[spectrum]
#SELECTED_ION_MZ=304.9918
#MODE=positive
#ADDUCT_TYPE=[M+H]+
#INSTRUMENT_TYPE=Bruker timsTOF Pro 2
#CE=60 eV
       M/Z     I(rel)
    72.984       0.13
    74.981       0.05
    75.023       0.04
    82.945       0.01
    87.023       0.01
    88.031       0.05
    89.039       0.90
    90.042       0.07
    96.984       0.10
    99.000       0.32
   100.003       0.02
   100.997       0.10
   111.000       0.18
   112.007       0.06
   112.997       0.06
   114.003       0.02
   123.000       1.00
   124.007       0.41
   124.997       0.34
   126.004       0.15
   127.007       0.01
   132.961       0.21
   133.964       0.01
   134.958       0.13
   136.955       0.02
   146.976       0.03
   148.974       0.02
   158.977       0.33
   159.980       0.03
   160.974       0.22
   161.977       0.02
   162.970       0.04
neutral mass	303.9840
precursor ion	C11H11Cl2N2O2S+
fragments	158.977 C7H5Cl2+, 124.007 C7H5Cl+, 123.000 C7H4Cl+, 111.000 C6H4Cl+, 89.039 C7H5+
formula	C11H10Cl2N2O2S
name	1-(2,4-dichloro-3-methylbenzenesulfonyl)-3-methyl-1H-pyrazole
smiles	Cc1ccn(S(=O)(=O)c2ccc(Cl)c(C)c2Cl)n1
